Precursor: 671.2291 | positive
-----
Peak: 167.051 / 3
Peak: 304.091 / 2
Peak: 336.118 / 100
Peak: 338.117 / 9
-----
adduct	[2M+H]+
formula	C16H18FN3O2S
instrument	Bruker timsTOF Pro 2
collision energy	40 eV
ccs	243.8
